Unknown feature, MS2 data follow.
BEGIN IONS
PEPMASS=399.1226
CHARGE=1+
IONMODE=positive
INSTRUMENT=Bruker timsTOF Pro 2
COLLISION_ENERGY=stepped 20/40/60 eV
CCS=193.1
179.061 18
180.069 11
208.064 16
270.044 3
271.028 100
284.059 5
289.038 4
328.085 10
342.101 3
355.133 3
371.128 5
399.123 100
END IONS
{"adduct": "[M+H]+", "formula": "C20H19ClN4O3", "smiles": "CN1CCCN(C(=O)c2cc(-c3ccco3)n(-c3ccc(Cl)cc3)n2)CC1=O"}
